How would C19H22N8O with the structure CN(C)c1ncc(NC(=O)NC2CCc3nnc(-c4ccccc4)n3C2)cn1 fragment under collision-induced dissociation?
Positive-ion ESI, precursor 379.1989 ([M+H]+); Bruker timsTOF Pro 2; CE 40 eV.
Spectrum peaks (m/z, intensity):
[{104.050, 5}; {139.099, 11}; {150.054, 3}; {159.080, 3}; {163.062, 3}; {165.078, 54}; {172.088, 4}; {196.086, 2}; {198.103, 45}; {215.130, 10}; {241.110, 100}; {379.199, 6}]
